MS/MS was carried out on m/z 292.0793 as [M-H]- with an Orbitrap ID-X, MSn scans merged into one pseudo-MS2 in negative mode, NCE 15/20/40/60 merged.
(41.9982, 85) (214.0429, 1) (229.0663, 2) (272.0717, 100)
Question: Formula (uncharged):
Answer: C15H13F2NO3
Question: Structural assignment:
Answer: CCc1cc(O)c(Oc2ccc(C(N)=O)cc2F)cc1F
